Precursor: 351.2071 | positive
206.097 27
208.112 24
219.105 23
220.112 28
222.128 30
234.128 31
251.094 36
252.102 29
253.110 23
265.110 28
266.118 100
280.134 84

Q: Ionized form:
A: [M+H]+
Q: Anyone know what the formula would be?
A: C22H26N2O2
Q: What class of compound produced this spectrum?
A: Alkaloids and derivatives / Eburnan-type alkaloids
Q: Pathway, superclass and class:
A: Alkaloids > Tryptophan alkaloids > Aspidosperma type
Q: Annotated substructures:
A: ester; tertiary amine; benzene ring; indole; piperidine
Q: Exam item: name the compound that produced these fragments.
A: vinpocetine
Q: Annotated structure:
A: CCOC(=O)C1=CC2(CC)CCCN3CCc4c(n1c1ccccc41)C32
Q: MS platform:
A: Orbitrap ID-X
Q: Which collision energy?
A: 60% (normalized)
